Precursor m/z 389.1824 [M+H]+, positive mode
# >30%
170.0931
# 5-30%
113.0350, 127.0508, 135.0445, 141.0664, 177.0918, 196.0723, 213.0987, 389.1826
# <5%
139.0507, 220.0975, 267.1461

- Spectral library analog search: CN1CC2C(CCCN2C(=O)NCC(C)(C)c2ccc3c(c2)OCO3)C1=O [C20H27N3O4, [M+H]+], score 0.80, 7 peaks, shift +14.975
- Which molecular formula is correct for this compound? C19H24N4O5
- Looking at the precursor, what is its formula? C19H25N4O5+
- Annotate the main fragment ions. 213.0987 C8H13N4O3+; 196.0723 C8H10N3O3+; 177.0918 C11H13O2+; 170.0931 C7H12N3O2+; 141.0664 C6H9N2O2+
- Best-matching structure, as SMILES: O=C1NC2(CCN(C(=O)NCC(C)(C)c3ccc4c(c3)OCO4)C2)C(=O)N1C
- Instrument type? Bruker timsTOF Pro 2
- Which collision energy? 20/40/60 eV combined
- Collision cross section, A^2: 189.3
